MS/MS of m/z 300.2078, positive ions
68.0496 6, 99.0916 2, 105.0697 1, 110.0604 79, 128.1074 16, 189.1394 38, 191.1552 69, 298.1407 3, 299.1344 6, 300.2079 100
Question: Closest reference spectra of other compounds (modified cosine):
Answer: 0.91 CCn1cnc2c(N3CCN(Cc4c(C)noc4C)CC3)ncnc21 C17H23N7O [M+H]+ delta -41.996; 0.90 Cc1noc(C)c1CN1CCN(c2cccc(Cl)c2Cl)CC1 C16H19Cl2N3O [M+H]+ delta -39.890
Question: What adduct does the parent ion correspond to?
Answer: [M+H]+
Question: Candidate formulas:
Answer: C15H26FN3O2 (-1.3 ppm), C18H25N3O (+2.5 ppm), C12H27F2N3O3 (-5.1 ppm), C11H22FN9 (+7.7 ppm), C15H29N3OS (-8.7 ppm); 11 CHNOPSFCl formulas within 10 ppm
Question: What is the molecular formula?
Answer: C18H25N3O
Question: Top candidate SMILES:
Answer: Cc1noc(C)c1CN1CCN(CCc2ccccc2)CC1
Question: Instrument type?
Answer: Bruker timsTOF Pro 2
Question: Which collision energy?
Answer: 20 eV
Question: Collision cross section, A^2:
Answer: 176.4
